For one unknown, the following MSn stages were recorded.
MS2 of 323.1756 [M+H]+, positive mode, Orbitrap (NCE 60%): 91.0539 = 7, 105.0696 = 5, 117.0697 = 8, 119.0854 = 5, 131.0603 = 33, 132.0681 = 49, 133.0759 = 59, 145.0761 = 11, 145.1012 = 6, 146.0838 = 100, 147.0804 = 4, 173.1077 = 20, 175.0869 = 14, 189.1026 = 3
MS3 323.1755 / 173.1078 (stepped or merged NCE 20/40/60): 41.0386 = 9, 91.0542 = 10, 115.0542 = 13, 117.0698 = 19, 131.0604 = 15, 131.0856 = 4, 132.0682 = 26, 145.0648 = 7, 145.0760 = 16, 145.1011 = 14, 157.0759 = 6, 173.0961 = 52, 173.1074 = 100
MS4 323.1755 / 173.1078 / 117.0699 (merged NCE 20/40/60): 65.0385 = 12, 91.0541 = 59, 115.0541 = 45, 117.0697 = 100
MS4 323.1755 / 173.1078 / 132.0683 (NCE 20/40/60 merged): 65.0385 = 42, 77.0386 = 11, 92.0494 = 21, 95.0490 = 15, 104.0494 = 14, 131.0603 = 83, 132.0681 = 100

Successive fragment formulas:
C20H23N2O2+, minus C9H10O2 gives C11H13N2+, minus C2H4N2 gives C9H9+
C20H23N2O2+, minus C9H10O2 gives C11H13N2+, minus C3H5 gives C8H8N2+
formula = C20H22N2O2
smiles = Cc1nc2ccccc2n1CC(O)COc1ccc2c(c1)CCC2
